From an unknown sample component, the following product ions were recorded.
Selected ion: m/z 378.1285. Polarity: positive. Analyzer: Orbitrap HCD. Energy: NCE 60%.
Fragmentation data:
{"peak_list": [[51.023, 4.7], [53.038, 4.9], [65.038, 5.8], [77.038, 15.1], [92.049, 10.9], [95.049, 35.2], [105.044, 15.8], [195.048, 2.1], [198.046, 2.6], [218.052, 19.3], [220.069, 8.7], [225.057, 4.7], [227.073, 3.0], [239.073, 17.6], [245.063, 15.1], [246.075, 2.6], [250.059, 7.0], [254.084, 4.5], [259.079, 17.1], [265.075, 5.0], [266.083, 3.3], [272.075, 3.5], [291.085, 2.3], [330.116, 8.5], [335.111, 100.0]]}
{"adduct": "[M+H]+", "neutral_mass": "377.1212", "fragments": "220.069 C8H9F3N3O+; 77.038 C6H5+; 53.038 C4H5+; 51.023 C4H3+", "formula": "C16H14F3N7O", "smiles": "O1CCN(c2ncc(-c3nnnn3-c3ccccc3)c(C(F)(F)F)n2)CC1"}
